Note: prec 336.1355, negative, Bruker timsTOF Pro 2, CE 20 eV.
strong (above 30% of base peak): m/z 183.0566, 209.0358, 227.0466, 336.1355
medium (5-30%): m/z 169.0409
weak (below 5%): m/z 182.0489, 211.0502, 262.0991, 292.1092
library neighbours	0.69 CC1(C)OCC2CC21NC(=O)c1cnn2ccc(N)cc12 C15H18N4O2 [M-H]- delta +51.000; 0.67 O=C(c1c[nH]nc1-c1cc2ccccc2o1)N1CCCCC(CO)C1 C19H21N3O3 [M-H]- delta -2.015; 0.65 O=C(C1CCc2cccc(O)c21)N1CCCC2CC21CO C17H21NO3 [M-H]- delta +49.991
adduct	[M-H]-
neutral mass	337.1426
formula	C19H19N3O3
smiles	N#Cc1cn(CC(=O)N2CCOCC2C2CC2)c2ccccc2c1=O
